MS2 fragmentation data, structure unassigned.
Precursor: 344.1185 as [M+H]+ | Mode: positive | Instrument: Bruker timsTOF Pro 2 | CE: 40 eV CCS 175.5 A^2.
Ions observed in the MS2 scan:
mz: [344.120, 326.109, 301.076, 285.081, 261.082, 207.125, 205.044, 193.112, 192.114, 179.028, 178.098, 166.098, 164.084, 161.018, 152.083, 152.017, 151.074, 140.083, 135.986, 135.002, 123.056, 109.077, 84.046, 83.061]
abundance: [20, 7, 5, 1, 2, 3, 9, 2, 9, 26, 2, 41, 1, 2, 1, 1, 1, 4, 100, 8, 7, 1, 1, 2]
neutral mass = 343.1103
neutral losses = H2O (water) to 326.109
formula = C16H17N5O2S
groups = amide, methoxy, nitrile, piperazine, thiophene, pyrimidine
smiles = COc1cc(C)nc(N2CCN(C(=O)c3sccc3C#N)CC2)n1
